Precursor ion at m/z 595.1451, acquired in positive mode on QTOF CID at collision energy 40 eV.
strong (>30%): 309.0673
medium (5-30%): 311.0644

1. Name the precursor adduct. [2M+Na]+
2. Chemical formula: C15H14N2O2S
